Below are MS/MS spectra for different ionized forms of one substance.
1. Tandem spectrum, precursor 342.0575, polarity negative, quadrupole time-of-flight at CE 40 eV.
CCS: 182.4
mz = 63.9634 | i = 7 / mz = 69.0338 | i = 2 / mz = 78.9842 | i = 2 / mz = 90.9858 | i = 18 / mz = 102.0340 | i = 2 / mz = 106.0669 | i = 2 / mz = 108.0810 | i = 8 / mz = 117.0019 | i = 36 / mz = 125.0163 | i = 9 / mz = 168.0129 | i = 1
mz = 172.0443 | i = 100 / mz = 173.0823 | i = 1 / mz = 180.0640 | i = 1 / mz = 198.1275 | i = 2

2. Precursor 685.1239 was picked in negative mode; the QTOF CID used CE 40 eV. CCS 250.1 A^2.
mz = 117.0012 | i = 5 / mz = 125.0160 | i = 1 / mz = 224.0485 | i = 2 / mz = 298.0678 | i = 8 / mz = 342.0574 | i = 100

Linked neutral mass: 343.0648 from 342.0575 as [M-H]-, 343.0656 from 685.1239 as [2M-H]-
- Molecular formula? C15H18ClNO4S
- Key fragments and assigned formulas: from the [M-H]- precursor, 172.0443 C7H10NO2S-, 125.0163 C7H6Cl-, 117.0019 C4H5O2S-, 108.0810 C7H10N-, 90.9858 C2H3O2S-
- Structure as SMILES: C=CCN(Cc1cc(C(=O)O)ccc1Cl)C1CCS(=O)(=O)C1
- Proposed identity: 4-chloro-3-{[(1,1-dioxo-1lambda6-thiolan-3-yl)(prop-2-en-1-yl)amino]methyl}benzoic acid
